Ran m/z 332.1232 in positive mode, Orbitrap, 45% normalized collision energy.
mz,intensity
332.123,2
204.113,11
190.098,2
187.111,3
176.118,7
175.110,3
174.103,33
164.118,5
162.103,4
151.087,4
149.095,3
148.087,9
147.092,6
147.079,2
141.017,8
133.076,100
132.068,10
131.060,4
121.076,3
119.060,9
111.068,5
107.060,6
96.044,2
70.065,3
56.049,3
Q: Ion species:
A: [M+H]+
Q: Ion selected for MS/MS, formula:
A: C17H19FN3OS+
Q: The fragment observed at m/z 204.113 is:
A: C11H14N3O+
Q: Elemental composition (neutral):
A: C17H18FN3OS
Q: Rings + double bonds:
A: 10
Q: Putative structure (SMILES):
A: CN(C(=O)CSc1ccc(F)cc1)C1CN(c2ccccn2)C1
